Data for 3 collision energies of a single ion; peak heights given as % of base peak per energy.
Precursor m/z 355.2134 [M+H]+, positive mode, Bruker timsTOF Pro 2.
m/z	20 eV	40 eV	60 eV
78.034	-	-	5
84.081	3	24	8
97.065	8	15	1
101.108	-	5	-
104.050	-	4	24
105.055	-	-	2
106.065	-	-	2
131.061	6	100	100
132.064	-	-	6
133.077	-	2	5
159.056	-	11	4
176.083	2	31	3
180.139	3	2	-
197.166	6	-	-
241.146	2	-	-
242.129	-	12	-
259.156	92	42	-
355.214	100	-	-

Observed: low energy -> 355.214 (C20H27N4O2+) base peak; high energy -> 131.061 (C8H7N2+) base peak.
1. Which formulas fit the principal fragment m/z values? 259.156 C14H19N4O+, 242.129 C14H16N3O+, 176.083 C9H10N3O+, 159.056 C9H7N2O+, 131.061 C8H7N2+, 104.050 C7H6N+, 97.065 C6H9O+, 84.081 C5H10N+
2. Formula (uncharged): C20H26N4O2
3. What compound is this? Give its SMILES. CCC1CC1C(=O)N1CCC(NC(=O)Cc2cnn3ccccc23)CC1
